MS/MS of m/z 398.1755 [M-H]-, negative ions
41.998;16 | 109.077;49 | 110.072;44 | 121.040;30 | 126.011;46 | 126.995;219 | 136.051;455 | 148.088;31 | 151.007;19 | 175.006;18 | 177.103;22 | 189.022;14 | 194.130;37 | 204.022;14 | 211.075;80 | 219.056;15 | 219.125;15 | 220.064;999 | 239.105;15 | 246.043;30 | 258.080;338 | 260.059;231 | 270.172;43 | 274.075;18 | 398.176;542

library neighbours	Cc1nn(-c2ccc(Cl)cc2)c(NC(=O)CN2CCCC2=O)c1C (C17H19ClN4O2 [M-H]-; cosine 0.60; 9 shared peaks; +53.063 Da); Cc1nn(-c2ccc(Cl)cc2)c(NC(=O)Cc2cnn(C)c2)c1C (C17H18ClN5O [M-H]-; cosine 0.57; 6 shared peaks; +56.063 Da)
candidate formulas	C21H26ClN5O (+0.5 ppm), C18H35ClFNOS2 (-1.2 ppm), C26H25NO3 (-1.7 ppm), C14H28F2N5O4P (-4.8 ppm); 46 CHNOPSFCl formulas within 5 ppm
formula	C21H26ClN5O
fragments	270.172 C15H20N5-; 260.059 C13H11ClN3O-; 258.080 C14H13ClN3-; 220.064 C11H11ClN3-; 194.130 C10H16N3O-; 136.051 C6H6N3O-; 110.072 C5H8N3-; 109.077 C6H9N2-
rdbe	11
smiles	Cc1nn(-c2ccc(Cl)cc2)c(NC(=O)C(C)Cc2c(C)nn(C)c2C)c1C
instrument	Orbitrap ID-X
collision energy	NCE 45
